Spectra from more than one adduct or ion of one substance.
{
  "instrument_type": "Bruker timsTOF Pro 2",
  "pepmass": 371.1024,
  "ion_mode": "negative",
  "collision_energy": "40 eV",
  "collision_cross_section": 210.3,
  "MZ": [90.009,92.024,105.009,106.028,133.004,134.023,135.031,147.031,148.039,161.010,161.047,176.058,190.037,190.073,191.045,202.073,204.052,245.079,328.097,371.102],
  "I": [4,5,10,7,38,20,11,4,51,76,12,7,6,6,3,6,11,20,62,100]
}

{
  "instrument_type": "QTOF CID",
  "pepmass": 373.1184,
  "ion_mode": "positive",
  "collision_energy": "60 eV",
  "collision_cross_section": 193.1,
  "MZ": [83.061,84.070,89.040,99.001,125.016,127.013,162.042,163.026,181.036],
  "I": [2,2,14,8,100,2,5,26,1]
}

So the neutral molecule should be 372.1097 from 371.1024 as [M-H]-; 372.1111 from 373.1184 as [M+H]+.
{"formula": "C17H17ClN6O2", "fragments": "from the [M+H]+ precursor, 163.026 C6H3N4O2+; 162.042 C6H4N5O+; 125.016 C7H6Cl+; 89.040 C7H5+", "name": "3-{4-[(3-chlorophenyl)methyl]piperazine-1-carbonyl}-1H,6H,7H-pyrazolo[4,3-d]pyrimidin-7-one", "smiles": "O=C(c1n[nH]c2c(=O)[nH]cnc12)N1CCN(Cc2cccc(Cl)c2)CC1"}
